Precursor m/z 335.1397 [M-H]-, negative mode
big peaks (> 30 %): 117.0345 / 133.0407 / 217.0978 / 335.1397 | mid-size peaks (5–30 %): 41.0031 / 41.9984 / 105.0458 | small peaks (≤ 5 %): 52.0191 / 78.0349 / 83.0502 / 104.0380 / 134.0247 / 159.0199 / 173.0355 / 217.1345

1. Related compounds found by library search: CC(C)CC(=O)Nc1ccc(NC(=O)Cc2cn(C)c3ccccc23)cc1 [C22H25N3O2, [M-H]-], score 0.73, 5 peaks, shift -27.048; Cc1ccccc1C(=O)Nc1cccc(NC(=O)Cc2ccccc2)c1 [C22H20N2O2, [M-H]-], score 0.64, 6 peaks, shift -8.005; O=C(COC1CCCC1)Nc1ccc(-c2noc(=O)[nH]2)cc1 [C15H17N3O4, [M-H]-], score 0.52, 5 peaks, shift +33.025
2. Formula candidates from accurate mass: C17H24ClF3O (+0.6 ppm), C20H20N2O3 (-1.2 ppm), C12H22ClFN6O2 (-2.1 ppm), C13H25F4O3P (-2.3 ppm), C15H29ClN2S2 (+2.7 ppm); 27 CHNOPSFCl formulas within 5 ppm
3. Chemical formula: C20H20N2O3
4. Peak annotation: 217.0978 C12H13N2O2-, 173.0355 C9H5N2O2-, 133.0407 C7H5N2O-, 117.0345 C8H5O-, 105.0458 C6H5N2-, 104.0380 C6H4N2-, 41.9984 CNO-, 41.0031 C2HO-
5. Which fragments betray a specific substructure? 41.9984 = cyanate
6. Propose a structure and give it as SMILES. CC(C)CC(=O)Nc1ccc(NC(=O)c2cc3ccccc3o2)cc1
7. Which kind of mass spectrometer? Orbitrap ID-X, MSn scans merged into one pseudo-MS2
8. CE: stepped or merged NCE 20/30/40/60
